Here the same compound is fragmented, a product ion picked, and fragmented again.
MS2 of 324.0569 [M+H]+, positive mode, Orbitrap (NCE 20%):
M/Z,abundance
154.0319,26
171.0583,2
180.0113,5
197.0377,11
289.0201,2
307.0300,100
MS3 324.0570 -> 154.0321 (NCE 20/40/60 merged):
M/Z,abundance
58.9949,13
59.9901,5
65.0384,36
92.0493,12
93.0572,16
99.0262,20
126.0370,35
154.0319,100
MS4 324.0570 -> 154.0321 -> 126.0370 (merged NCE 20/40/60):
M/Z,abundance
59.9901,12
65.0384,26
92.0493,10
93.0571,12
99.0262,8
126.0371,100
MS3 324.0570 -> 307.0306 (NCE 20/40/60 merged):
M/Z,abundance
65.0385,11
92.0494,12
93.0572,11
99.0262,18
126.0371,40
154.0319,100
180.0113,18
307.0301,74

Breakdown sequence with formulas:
C14H15ClN3O2S+ -(C7H7ClN2O)-> C7H8NOS+ -(CO)-> C6H8NS+
C14H15ClN3O2S+ -(H3N)-> C14H12ClN2O2S+
{"formula": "C14H14ClN3O2S", "name": "2-{[(4-chloroanilino)carbonyl]amino}-4,5-dimethylthiophene-3-carboxamide", "smiles": "Cc1sc(NC(=O)Nc2ccc(Cl)cc2)c(C(N)=O)c1C"}
